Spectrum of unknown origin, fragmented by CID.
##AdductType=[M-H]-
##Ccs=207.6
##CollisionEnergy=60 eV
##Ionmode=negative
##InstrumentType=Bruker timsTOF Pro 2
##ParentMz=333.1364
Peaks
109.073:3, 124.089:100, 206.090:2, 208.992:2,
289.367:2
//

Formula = C16H19FN4O3
Smiles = CC(C)(C)n1cnc(C(=O)NCC(C(=O)O)c2ccc(F)cc2)n1
